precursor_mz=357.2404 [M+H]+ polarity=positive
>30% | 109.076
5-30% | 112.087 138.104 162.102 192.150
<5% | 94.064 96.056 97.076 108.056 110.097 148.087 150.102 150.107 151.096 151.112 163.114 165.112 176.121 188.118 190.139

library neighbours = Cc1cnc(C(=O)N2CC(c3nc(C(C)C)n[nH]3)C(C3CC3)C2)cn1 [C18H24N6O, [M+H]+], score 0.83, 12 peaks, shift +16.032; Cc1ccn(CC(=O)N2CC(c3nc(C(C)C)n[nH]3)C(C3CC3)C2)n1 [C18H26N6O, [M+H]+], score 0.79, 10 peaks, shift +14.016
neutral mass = 356.2325
candidate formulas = C21H31F3O (+1.2 ppm), C19H28N6O (+1.9 ppm), C23H32O3 (-5.7 ppm); 27 CHNOPSFCl formulas within 10 ppm
formula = C19H28N6O
fragments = 192.150 C11H18N3+, 162.102 C9H12N3+, 150.102 C8H12N3+, 138.104 C7H12N3+, 112.087 C5H10N3+, 110.097 C7H12N+, 109.076 C6H9N2+, 108.056 C5H6N3+
smiles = Cc1c(CC(=O)N2CC(c3nc(C(C)C)n[nH]3)C(C3CC3)C2)cnn1C
instrument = Bruker timsTOF Pro 2
collision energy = 60 eV
ccs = 182.9
